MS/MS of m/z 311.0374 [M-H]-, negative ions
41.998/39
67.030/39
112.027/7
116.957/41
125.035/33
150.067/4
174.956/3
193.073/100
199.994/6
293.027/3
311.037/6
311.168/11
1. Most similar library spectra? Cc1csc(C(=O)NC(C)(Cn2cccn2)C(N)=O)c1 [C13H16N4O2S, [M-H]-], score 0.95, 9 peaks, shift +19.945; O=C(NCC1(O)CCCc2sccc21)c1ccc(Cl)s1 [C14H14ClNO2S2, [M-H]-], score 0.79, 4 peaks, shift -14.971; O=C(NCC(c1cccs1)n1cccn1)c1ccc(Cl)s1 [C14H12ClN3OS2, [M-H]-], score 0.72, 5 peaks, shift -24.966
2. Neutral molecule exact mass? 312.0448
3. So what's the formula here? C12H13ClN4O2S
4. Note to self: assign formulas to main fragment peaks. 193.073 C8H9N4O2-; 125.035 C5H5N2O2-; 116.957 C4H2ClS-; 67.030 C3H3N2-; 41.998 CNO-
5. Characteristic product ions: 41.998 = cyanate
6. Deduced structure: O=C(NC(C)(Cn1cccn1)C(N)=O)c1cscc1Cl
7. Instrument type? Orbitrap ID-X
8. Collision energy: NCE 30%
